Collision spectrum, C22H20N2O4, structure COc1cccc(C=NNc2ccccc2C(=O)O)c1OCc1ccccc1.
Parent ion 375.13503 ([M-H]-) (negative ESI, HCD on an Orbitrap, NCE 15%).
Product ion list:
135.03203 142 C7H5NO2-
136.03983 103 C7H6NO2-
148.03978 151 C8H6NO2-
284.07898 999 C15H12N2O4-
375.13330 148 C22H19N2O4-
